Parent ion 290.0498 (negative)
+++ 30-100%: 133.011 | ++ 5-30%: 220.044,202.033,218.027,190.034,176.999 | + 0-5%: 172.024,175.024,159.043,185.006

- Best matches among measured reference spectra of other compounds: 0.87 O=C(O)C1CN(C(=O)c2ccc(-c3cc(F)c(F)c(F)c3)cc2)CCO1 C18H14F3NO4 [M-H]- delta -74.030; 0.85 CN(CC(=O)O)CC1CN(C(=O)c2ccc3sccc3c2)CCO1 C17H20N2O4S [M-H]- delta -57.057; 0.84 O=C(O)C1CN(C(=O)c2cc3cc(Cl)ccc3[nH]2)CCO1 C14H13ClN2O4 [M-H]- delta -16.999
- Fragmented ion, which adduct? [M-H]-
- So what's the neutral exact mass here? 291.0565
- Which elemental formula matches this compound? C14H13NO4S
- Note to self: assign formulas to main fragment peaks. 220.044 C11H10NO2S-, 218.027 C11H8NO2S-, 202.033 C11H8NOS-, 190.034 C10H8NOS-, 133.011 C8H5S-
- Identify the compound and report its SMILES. O=C(O)C1CN(C(=O)c2ccc3sccc3c2)CCO1
- MS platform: Bruker timsTOF Pro 2
- CE: 40 eV
- CCS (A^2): 166.4
